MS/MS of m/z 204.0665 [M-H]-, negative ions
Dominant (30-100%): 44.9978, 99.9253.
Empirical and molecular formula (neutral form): C11H11NO3. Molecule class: Indoles and derivatives / Indolyl carboxylic acids and derivatives. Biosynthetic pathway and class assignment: Alkaloids > Tryptophan alkaloids > Simple indole alkaloids. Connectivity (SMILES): O=C(O)C(O)Cc1c[nH]c2ccccc12. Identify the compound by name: indole-3-lactic acid. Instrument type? Orbitrap ID-X. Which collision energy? NCE 60%.
